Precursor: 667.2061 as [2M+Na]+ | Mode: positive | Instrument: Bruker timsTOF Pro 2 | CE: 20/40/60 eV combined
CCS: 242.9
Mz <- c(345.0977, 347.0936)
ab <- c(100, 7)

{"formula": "C12H17F3N4OS"}
